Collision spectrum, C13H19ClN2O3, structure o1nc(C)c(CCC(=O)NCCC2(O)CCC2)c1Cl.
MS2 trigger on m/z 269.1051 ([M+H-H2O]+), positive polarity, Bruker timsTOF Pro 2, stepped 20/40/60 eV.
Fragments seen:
> 30 %: 269.1058 [C13H18ClN2O2+],172.0165 [C7H7ClNO2+],81.0700 [C6H9+],79.0546 [C6H7+],189.0432 [C7H10ClN2O2+] | 5–30 %: 111.0556,98.0968 [C6H12N+],75.9950 [C2H3ClN+],153.0664 [C7H9N2O2+],130.0054 [C5H5ClNO+],77.0388 [C6H5+]
